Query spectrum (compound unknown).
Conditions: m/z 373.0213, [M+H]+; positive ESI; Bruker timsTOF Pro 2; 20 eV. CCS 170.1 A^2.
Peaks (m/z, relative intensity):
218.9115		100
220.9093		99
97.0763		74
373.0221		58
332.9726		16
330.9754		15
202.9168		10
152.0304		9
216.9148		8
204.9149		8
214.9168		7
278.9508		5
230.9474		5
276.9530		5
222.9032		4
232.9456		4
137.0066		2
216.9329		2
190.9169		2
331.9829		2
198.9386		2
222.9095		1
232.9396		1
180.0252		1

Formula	C14H17BrN2O3S
Smiles	CCCOc1ccc(Br)cc1S(=O)(=O)n1nc(C)cc1C
Name	1-(5-bromo-2-propoxybenzenesulfonyl)-3,5-dimethyl-1H-pyrazole
